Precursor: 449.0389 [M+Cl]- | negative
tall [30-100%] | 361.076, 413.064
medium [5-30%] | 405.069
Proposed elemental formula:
C19H19BrN4O2
Note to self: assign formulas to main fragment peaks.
413.064 C19H18BrN4O2-
Structure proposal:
O=C(Cn1c(=O)n(C2CCCC2)c2ncccc21)Nc1ccc(Br)cc1
Name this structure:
N-(4-BROMOPHENYL)-2-{3-CYCLOPENTYL-2-OXO-1H,2H,3H-IMIDAZO[4,5-B]PYRIDIN-1-YL}ACETAMIDE
Which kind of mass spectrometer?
Orbitrap ID-X
Collision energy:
NCE 20%
